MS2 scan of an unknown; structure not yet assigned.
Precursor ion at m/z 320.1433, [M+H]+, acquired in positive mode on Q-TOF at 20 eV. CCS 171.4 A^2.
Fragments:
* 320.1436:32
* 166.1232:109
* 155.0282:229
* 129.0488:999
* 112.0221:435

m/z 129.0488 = C5H9N2S+
Proposed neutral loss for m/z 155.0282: C10H15NO
Write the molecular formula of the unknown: C16H21N3O2S
What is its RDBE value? 8
Q: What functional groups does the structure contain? phenol, urea, benzene ring, thiazole
Can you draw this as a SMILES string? Cc1csc(CNC(=O)NC(C)CCc2ccc(O)cc2)n1
